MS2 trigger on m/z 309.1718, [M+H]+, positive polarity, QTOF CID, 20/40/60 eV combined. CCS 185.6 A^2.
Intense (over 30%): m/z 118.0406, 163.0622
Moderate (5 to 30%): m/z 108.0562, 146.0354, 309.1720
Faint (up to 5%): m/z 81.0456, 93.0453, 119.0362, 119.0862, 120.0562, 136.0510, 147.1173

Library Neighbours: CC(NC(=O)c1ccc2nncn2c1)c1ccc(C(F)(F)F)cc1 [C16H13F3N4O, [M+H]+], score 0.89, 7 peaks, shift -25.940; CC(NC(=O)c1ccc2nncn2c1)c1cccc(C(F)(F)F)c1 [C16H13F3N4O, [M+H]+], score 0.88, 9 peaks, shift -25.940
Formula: C18H20N4O
Fragments: 163.0622 C7H7N4O+, 146.0354 C7H4N3O+, 120.0562 C6H6N3+, 118.0406 C6H4N3+
Smiles: CCc1ccc(C(C)(C)NC(=O)c2ccc3nncn3c2)cc1
Name: N-[2-(4-ethylphenyl)propan-2-yl]-[1,2,4]triazolo[4,3-a]pyridine-6-carboxamide
